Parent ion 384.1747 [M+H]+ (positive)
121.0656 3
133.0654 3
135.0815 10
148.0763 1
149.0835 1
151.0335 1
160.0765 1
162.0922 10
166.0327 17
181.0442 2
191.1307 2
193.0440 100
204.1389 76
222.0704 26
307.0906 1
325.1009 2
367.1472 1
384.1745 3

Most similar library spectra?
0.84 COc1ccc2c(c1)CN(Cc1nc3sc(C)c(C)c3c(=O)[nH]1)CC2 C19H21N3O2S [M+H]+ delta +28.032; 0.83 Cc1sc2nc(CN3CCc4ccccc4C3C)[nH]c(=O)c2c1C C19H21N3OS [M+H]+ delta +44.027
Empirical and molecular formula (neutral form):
C21H25N3O2S
Annotated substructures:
tertiary amine, benzene ring, thiophene, pyrimidine
Structure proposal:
CCCOc1ccc2c(c1)CCN(Cc1nc3sc(C)c(C)c3c(=O)[nH]1)C2
Instrument:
Bruker timsTOF Pro 2
CE:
40 eV
Collision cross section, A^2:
202.7
